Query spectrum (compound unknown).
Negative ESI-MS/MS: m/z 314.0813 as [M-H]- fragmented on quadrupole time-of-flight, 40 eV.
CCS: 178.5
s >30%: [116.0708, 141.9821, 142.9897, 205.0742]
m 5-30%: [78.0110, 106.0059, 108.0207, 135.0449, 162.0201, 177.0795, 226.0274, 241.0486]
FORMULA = C14H18ClNO5
SMILES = CCOc1cc(C(=O)NC(C(=O)O)C(C)C)cc(Cl)c1O
